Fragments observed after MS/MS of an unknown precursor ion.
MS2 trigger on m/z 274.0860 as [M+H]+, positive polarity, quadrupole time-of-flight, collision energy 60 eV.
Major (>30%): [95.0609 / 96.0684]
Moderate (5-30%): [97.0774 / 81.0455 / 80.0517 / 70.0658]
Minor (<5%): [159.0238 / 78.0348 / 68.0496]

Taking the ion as [M+H]+, the neutral mass is 274.0860 - 1.0073 = 273.0787 Da.
Mass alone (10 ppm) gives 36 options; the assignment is C10H15N3O4S, error +1.5 ppm, RDBE 5.
Fragment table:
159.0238 C5H7N2O2S+, loss of C5H9NO2
97.0774 C5H9N2+, loss of C5H7NO4S
96.0684 C5H8N2+, loss of C5H8NO4S
95.0609 C5H7N2+, loss of C5H9NO4S
81.0455 C4H5N2+, loss of C6H11NO4S
78.0348 C5H4N+, loss of C5H12N2O4S
70.0658 C4H8N+, loss of C6H8N2O4S; pyrrolinium (proline/pyrrolidine immonium)
Portions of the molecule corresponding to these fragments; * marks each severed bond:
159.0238 *S(=O)(=O)c1cnn(C)c1C
97.0774 *c1cnn(C)c1C
96.0684 *c1cnn(C)c1C
95.0609 *c1cnn(C)c1C
Note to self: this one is Cc1c(S(=O)(=O)N2CCCC2C(=O)O)cnn1C, C10H15N3O4S.
